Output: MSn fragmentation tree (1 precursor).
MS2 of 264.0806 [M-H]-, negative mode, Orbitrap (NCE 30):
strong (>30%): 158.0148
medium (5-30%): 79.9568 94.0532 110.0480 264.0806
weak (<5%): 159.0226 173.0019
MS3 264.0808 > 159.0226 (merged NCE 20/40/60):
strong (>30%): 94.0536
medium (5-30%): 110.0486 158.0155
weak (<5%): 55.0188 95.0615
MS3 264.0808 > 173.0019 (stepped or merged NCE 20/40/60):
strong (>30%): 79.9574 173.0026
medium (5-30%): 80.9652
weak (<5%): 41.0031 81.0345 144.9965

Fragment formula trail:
C12H14N3O2S- -(C7H7N)-> C5H7N2O2S-
State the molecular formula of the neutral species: C12H15N3O2S. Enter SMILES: Cc1n[nH]c(C)c1S(=O)(=O)N(C)c1ccccc1.
